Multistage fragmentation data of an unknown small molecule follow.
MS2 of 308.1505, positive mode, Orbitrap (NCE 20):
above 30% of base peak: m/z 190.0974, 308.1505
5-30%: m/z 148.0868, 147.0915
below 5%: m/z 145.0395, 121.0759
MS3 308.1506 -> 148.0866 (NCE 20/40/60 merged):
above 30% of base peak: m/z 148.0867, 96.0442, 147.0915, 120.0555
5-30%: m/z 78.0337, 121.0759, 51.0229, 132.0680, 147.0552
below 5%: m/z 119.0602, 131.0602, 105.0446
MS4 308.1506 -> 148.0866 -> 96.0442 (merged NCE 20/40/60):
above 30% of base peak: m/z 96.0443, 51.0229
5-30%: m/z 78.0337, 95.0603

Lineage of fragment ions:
C17H18N5O+ -(C9H8N2O)-> C8H10N3+
1. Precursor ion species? [M+H]+
2. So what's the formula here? C17H17N5O
3. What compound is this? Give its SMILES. c1ccc(-c2noc(N3CCN(c4ccccn4)CC3)n2)cc1
4. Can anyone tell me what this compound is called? 1-(3-PHENYL-1,2,4-OXADIAZOL-5-YL)-4-(PYRIDIN-2-YL)PIPERAZINE
